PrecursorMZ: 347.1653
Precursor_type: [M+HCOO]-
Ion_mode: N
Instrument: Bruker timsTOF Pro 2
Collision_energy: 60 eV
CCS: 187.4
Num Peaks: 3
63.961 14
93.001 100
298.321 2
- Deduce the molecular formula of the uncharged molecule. C14H26N2O3S
- Main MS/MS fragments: 93.001 C2H5O2S-, 63.961 O2S-
- Which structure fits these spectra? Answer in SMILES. CS(=O)(=O)CCNC(=O)N1CCC2(CCCCC2)CC1
- What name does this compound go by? N-(2-methanesulfonylethyl)-3-azaspiro[5.5]undecane-3-carboxamide
